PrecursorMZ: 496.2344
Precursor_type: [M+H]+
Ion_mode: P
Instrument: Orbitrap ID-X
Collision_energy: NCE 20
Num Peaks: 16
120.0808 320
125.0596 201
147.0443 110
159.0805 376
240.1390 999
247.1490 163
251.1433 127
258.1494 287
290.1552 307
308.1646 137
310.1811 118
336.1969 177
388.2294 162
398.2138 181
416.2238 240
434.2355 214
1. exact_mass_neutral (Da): 495.2257
2. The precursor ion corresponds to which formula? C28H34NO7+
3. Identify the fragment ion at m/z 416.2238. C27H30NO3+
4. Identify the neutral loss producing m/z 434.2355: CH2O3
5. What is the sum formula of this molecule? C28H33NO7
6. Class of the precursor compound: Cytochalasans
7. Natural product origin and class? Alkaloids / Pseudoalkaloids
8. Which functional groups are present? lactam, ketone, alcohol, benzene ring, epoxide
9. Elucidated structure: C1=CC(C)(O)C(=O)C(C)CC=CC2C3OC3(C)C(C)C3C(Cc4ccccc4)NC(=O)C23OC(=O)O1
10. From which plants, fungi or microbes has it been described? Mariannaea elegans, Aspergillus flavipes and 4 more
